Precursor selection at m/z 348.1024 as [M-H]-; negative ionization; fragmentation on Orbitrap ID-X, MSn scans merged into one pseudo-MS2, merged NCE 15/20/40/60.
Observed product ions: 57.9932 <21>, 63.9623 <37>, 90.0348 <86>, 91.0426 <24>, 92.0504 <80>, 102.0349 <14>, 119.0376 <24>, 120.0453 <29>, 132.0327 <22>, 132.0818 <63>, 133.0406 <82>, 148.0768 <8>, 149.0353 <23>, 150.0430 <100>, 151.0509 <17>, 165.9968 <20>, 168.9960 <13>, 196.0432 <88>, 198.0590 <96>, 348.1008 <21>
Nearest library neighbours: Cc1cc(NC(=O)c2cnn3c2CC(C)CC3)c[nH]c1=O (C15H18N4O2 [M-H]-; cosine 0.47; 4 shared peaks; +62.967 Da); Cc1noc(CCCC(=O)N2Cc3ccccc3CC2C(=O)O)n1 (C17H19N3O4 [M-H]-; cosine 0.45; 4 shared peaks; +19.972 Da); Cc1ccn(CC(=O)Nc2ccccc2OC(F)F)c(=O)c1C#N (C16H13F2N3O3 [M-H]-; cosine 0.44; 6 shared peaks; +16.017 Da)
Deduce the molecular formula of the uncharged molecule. C16H19N3O4S
Deduce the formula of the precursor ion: C16H18N3O4S-
Annotate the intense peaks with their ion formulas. 198.0590 C9H12NO2S-; 196.0432 C9H10NO2S-; 150.0430 C7H6N2O2-; 133.0406 C7H5N2O-; 132.0818 C9H10N-; 92.0504 C6H6N-; 90.0348 C6H4N-; 63.9623 O2S-
Q: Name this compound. Resminostat
Predicted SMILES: CN(C)Cc1ccc(S(=O)(=O)n2ccc(C=CC(=O)NO)c2)cc1
